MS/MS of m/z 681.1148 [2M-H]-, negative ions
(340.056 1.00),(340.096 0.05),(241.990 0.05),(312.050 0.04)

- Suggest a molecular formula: C12H15N5O3S2
- Determine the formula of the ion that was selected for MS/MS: C24H29N10O6S4-
- MS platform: Bruker timsTOF Pro 2
- Collision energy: 20 eV
- Collision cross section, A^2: 238.7
